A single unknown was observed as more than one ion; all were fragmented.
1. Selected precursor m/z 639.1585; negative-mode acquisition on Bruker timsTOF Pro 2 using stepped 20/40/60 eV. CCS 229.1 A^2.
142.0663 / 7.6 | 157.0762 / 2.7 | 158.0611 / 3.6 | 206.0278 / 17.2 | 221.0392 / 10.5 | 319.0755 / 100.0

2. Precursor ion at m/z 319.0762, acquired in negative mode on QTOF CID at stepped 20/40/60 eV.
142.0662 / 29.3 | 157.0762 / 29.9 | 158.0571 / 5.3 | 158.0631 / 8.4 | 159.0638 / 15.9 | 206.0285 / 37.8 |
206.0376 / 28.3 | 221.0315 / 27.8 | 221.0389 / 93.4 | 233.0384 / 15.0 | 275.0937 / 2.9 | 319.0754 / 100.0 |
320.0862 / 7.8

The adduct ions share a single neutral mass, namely 320.0829 from 639.1585 as [2M-H]-, 320.0835 from 319.0762 as [M-H]-.
1. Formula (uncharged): C15H16N2O4S
2. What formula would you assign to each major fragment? from the [M-H]- precursor, 233.0384 C11H9N2O2S-; 221.0389 C10H9N2O2S-; 142.0662 C10H8N-
3. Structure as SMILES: Cc1cnc2c(S(=O)(=O)NC3CC(C(=O)O)C3)cccc2c1
